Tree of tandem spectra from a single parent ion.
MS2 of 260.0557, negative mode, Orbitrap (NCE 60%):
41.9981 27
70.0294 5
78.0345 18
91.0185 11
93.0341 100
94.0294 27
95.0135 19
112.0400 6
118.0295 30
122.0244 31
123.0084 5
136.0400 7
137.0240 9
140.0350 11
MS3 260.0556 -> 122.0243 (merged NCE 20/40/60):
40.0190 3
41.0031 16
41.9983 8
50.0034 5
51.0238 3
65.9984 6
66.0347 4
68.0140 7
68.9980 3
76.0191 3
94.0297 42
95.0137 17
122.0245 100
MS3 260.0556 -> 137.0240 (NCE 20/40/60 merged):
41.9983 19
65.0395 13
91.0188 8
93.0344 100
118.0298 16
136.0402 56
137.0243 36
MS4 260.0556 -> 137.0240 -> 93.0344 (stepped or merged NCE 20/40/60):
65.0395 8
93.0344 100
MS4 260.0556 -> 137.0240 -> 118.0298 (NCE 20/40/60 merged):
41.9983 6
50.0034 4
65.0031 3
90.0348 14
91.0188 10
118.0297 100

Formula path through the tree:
C13H10NO5- -(C7H6O3)-> C6H4NO2-
C13H10NO5- -(C6H5NO2)-> C7H5O3- -(CO2)-> C6H5O-
Q: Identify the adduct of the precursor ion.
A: [M-H]-
Q: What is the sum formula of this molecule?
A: C13H11NO5
Q: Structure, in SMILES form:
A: O=C(NC1=CC(=O)C2OC2C1O)c1ccccc1O
Q: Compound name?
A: (+)-DHMEQ
